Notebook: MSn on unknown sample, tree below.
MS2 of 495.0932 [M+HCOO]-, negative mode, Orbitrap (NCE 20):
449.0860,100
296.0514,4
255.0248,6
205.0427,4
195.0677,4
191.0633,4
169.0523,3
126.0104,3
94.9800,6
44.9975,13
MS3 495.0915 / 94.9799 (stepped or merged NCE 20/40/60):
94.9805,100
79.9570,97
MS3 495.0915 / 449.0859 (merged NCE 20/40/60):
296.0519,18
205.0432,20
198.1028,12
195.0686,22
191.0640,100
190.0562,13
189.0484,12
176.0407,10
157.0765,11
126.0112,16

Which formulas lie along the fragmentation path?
C21H24ClN4O4S2-, minus CH2O2 gives C20H22ClN4O2S2-
MolecularFormula: C20H23ClN4O2S2. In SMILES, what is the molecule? Cc1cc(-c2c(C)sc(C)c2S(=O)(=O)N2CCN(c3cccc(Cl)c3)CC2)n[nH]1. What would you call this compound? 1-(3-CHLOROPHENYL)-4-{[2,5-DIMETHYL-4-(3-METHYL-1H-PYRAZOL-5-YL)THIOPHEN-3-YL]SULFONYL}PIPERAZINE.
